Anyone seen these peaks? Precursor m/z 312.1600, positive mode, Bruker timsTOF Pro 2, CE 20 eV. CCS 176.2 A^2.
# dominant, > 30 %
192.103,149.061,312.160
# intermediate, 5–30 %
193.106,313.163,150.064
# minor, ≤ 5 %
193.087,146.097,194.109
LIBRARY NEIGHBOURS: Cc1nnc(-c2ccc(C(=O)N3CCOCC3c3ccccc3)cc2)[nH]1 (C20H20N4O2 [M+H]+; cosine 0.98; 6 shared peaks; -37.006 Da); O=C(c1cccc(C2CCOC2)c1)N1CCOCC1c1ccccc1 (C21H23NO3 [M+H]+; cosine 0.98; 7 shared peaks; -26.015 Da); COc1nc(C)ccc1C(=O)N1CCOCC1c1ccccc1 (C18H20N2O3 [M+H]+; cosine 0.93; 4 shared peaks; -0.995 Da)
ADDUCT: [M+H]+
CANDIDATE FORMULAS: C12H21N7OS (-0.3 ppm), C19H21NO3 (+1.9 ppm), C14H27F2NS2 (-8.3 ppm), C13H26ClNO5 (+8.9 ppm); 29 CHNOPSFCl formulas within 10 ppm
FORMULA: C19H21NO3
FRAGMENTS: 193.087 C11H13O3+, 192.103 C11H14NO2+, 149.061 C9H9O2+
SMILES: c1cc(C(=O)N2CCOCC2c2ccccc2)ccc1COC
